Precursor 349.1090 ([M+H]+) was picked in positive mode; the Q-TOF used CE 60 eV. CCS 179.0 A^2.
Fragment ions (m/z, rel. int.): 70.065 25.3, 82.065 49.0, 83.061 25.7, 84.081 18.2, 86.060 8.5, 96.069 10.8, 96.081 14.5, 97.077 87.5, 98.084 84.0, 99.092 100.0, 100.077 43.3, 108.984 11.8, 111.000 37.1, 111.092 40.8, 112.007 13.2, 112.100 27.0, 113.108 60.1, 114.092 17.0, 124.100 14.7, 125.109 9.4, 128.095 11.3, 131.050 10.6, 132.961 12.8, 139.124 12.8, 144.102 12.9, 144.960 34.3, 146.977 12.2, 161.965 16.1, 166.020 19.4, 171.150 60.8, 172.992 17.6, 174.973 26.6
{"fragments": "99.092 C5H11N2+; 98.084 C5H10N2+; 97.077 C5H9N2+", "formula": "C15H22Cl2N2O3", "rdbe": "5", "groups": "alcohol, tertiary amine, benzene ring, piperazine, aryl chloride", "smiles": "CN1CCN(CC(O)COc2ccc(Cl)cc2Cl)CC1CO"}
